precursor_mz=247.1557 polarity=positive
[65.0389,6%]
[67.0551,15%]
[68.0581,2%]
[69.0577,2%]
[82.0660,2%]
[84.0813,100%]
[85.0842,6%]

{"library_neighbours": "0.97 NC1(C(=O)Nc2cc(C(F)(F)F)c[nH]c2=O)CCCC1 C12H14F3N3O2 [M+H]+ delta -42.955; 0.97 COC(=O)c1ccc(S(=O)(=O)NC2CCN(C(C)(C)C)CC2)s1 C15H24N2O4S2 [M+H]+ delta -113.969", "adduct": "[M+H]+", "neutral_mass": "246.1481", "candidate_formulas": "C13H18N4O (+1.5 ppm), C10H19FN4O2 (-3.2 ppm), C12H23ClN2O (-6.0 ppm); 7 CHNOPSFCl formulas within 10 ppm", "formula": "C13H18N4O", "precursor_ion": "C13H19N4O+", "diagnostic_ions": "84.0813 = tetrahydropyridinium (piperidine type)", "smiles": "O=C(C1CC=CC1)N1CCCC(n2cncn2)C1", "instrument": "Bruker timsTOF Pro 2", "collision_energy": "60 eV", "ccs": "156.5"}
